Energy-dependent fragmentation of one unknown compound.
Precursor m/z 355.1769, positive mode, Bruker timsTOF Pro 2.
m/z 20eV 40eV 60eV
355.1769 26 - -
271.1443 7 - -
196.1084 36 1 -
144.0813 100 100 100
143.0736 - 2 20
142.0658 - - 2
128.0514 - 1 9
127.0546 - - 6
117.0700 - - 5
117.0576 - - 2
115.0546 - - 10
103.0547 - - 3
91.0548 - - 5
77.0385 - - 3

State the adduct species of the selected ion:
[M+H]+
Identify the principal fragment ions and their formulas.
196.1084 C9H14N3O2+; 144.0813 C10H10N+; 143.0736 C10H9N+
Which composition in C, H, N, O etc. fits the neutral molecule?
C19H22N4O3
Deduced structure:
COC1CC(c2nnc(C)o2)N(C(=O)Cn2cc(C)c3ccccc32)C1
What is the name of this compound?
1-[(2R,4S)-4-methoxy-2-(5-methyl-1,3,4-oxadiazol-2-yl)pyrrolidin-1-yl]-2-(3-methyl-1H-indol-1-yl)ethan-1-one
